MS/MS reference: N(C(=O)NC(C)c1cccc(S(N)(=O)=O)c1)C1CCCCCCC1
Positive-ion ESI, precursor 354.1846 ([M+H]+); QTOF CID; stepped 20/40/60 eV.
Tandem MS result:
strong (>30%): 184.043 [C8H10NO2S+] 244.075 [C9H14N3O3S+] 354.185 [C17H28N3O3S+]
medium (5-30%): 77.039 [C6H5+] 103.055 [C8H7+] 104.062 [C8H8+] 105.070 [C8H9+] 111.118 [C8H15+] 120.082 [C8H10N+] 121.066 [C8H9O+] 128.144 [C8H18N+] 167.017 [C8H7O2S+] 171.150 [C9H19N2O+] 227.049
weak (<5%): 79.980 [H2NO2S+] 126.129 [C8H16N+] 163.088 [C9H11N2O+]
CCS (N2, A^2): 184.8
